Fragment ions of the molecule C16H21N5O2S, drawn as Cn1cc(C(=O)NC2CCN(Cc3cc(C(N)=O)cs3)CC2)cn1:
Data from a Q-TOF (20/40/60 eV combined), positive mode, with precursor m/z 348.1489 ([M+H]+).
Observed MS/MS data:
intense (> 30 %): [348.150 [C16H22N5O2S+]; 140.017 [C6H6NOS+]; 113.006 [C5H5OS+]]
moderate (5–30 %): [109.040 [C5H5N2O+]; 85.011 [C4H5S+]; 82.065 [C5H8N+]]
faint (≤ 5 %): [223.090 [C11H15N2OS+]]
Ion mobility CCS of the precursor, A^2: 181.8
